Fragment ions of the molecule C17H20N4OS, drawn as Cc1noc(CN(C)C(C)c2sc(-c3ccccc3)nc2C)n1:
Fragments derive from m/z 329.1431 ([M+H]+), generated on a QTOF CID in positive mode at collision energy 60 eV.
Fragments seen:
ABUNDANT (over 30%): [176.053 [C10H10NS+],104.050]
LESS ABUNDANT (5 to 30%): [73.012]
LOW ABUNDANCE (up to 5%): [202.069 [C12H12NS+],99.027,77.039 [C6H5+],70.066 [C4H8N+]]
